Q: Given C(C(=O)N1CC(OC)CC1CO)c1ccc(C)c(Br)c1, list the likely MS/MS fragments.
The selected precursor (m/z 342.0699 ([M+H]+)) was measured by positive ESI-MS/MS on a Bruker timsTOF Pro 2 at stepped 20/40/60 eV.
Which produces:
strong (>30%): 114.0923 132.1029 182.9814 324.0605 342.0702
medium (5-30%): 82.0661 100.0764 103.0548 104.0629
weak (<5%): 77.0393 78.0465 80.0501
Collision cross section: 170.2
